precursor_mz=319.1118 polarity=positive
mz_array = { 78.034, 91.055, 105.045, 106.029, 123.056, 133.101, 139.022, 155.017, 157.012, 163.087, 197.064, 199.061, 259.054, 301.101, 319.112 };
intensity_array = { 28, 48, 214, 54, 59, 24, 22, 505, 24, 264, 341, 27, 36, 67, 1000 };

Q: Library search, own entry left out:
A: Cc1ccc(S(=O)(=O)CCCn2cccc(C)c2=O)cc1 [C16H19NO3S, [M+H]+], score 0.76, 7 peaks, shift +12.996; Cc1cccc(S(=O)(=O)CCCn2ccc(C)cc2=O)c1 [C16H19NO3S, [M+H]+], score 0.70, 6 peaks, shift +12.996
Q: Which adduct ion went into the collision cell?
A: [M+H]+
Q: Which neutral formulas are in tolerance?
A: C16H18N2O3S (+2.2 ppm), C11H16F2N6OS (-9.2 ppm), C14H17F3N2OS (+9.9 ppm); 66 CHNOPSFCl formulas within 10 ppm
Q: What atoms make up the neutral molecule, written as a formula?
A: C16H18N2O3S
Q: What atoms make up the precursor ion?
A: C16H19N2O3S+
Q: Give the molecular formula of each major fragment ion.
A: 301.101 C16H17N2O2S+, 197.064 C10H13O2S+, 163.087 C9H11N2O+, 155.017 C7H7O2S+, 105.045 C6H5N2+
Q: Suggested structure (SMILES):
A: Cc1ccc(S(=O)(=O)CC(C)NC(=O)c2ccccn2)cc1
Q: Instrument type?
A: Bruker timsTOF Pro 2
Q: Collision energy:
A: 20 eV
Q: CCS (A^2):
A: 174.2
